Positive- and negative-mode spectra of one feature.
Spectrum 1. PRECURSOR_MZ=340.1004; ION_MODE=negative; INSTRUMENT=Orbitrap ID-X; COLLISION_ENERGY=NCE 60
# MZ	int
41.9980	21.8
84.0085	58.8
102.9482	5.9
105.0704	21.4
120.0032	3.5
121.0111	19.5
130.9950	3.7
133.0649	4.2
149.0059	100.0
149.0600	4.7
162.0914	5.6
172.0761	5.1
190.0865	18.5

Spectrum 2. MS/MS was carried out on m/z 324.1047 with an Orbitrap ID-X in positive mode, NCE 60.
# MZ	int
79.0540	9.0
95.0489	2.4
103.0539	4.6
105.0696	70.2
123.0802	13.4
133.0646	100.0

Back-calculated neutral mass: 341.1077 from 340.1004 as [M-H]-, 341.1080 from 324.1047 as [M+H-H2O]+.
{"formula": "C19H19NO3S", "fragments": "from the [M-H]- precursor, 149.0059 C8H5OS-; 121.0111 C7H5S-; 105.0704 C8H9-; 84.0085 C3H2NO2-; 41.9980 CNO-", "smiles": "Cc1ccc(C(=O)NCC(O)c2cc(-c3ccco3)cs2)c(C)c1"}
